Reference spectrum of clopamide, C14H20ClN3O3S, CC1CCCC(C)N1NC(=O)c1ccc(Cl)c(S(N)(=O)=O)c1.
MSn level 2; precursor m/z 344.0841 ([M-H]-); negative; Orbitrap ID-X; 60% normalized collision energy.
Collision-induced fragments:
tall (above 30% of base peak): [77.9649]
medium (5-30%): [41.9980,78.9727,79.9805,105.0214,131.0244,167.0011,188.9650]
short (below 5%): [61.9700,63.9618,125.0032,126.0110,132.0323,152.9883,155.0039,189.9727]
